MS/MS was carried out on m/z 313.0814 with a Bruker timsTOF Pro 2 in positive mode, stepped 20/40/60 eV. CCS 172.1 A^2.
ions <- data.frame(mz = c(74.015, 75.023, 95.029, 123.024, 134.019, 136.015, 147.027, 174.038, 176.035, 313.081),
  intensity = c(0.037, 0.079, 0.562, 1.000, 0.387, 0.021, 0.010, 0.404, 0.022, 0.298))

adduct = [M+H]+
neutral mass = 312.0733
candidate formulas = C17H13FN2OS (+2.8 ppm), C9H12N8O3S (-3.8 ppm), C17H8N6O (-5.9 ppm), C12H16N4O2S2 (+8.5 ppm); 71 CHNOPSFCl formulas within 10 ppm
formula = C17H13FN2OS
precursor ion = C17H14FN2OS+
fragments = 174.038 C10H8NS+; 123.024 C7H4FO+; 95.029 C6H4F+
smiles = O=C(NCc1nc(-c2ccccc2)cs1)c1ccc(F)cc1
name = 4-fluoro-N-[(4-phenyl-1,3-thiazol-2-yl)methyl]benzamide
